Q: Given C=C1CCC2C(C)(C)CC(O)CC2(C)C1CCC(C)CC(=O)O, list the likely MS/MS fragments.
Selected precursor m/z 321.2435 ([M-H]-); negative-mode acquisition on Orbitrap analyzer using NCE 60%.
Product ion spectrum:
59.0135(28)
83.0499(84)
137.0968(56)
259.2052(61)
321.2417(100)
